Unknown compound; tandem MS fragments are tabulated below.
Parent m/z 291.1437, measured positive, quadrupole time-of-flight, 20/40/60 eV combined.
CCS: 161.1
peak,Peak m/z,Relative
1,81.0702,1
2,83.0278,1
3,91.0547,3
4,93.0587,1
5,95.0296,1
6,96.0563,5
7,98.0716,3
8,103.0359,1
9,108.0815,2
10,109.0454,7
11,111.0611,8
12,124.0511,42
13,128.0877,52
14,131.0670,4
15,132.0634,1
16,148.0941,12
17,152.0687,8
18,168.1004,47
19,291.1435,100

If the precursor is [M+H]+, then M = 291.1437 - 1.0073 = 290.1364 Da.
Only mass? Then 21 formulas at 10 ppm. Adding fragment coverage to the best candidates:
C8H19N8O2P -1.5 ppm, 65%
C9H19ClN8O -2.1 ppm, 61%
C12H17F3N4O +3.4 ppm, 99%
C10H14N10O +4.2 ppm, 65%
C11H19FN4O4 -9.0 ppm, 90%
Best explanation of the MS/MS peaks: C12H17F3N4O (+3.4 ppm, RDBE 5).
Interpreting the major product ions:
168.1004 C7H13F3N+, loss of C5H5N3O
152.0687 C6H9F3N+, loss of C6H9N3O
148.0941 C7H12F2N+, loss of C5H6FN3O
128.0877 C7H11FN+, loss of C5H7F2N3O
124.0511 C5H6N3O+, loss of C7H12F3N
Fragment-to-structure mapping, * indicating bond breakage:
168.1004 *N1CCC(C(F)(F)F)C1(C)C
124.0511 *C(=O)Nc1ccn(C)n1
Candidate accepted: Cn1ccc(NC(=O)N2CCC(C(F)(F)F)C2(C)C)n1, C12H17F3N4O.
